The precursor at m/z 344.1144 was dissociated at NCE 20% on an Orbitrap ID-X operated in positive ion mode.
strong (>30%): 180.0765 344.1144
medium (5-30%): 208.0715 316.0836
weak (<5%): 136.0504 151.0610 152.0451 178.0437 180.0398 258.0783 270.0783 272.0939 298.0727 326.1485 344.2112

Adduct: [M+H]+
Neutral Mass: 343.1081
Precursor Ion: C16H15FN5O3+
Fragments: 316.0836 C14H11FN5O3+, 270.0783 C13H9FN5O+, 180.0765 C8H10N3O2+
Neutral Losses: C2H4 (ethylene) to 316.0836; C3H6O2 (C3H6O2 (methyl acetate or propionic acid)) to 270.0783
Formula: C16H14FN5O3
Rdbe: 12
Groups: ester, aniline nitrogen, benzene ring, pyrimidine, aryl fluoride
Smiles: CCOC(=O)CNc1ncncc1-c1nc(-c2ccccc2F)no1
